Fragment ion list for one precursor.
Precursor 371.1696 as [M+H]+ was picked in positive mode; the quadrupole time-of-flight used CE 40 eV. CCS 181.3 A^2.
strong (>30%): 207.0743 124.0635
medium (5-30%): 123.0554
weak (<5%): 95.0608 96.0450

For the [M+H]+ case the neutral comes to 371.1696 - 1.0073 = 370.1623 Da.
Elemental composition C17H21F3N4O2 (+1.8 ppm, RDBE 8), picked from 79 formulas within 10 ppm.
MS2 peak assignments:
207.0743 C8H10F3N2O+, loss of C9H12N2O
124.0635 C6H8N2O+, loss of C11H14F3N2O
123.0554 C6H7N2O+, loss of C11H15F3N2O
Suggested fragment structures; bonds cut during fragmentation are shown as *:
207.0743 *Cc1c(C)nn(C)c1OCC(F)(F)F
In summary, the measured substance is N1(Cc2c(C)nn(C)c2OCC(F)(F)F)CCC(Oc2cccnc2)C1, of composition C17H21F3N4O2.
Similar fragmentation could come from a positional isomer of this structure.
